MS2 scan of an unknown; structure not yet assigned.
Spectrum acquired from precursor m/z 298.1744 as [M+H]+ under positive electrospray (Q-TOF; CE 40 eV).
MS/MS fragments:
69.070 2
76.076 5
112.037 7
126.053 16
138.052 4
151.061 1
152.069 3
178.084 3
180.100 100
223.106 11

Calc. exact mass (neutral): 297.1664
Any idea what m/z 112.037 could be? C3H5F3N+
Q: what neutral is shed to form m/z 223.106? C3H9NO
Formula: C12H22F3N3O2
Annotated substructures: alcohol; tertiary amine; urea; piperidine; trifluoromethyl
Write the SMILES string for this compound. CC(CO)NC(=O)NCC1CCN(CC(F)(F)F)CC1
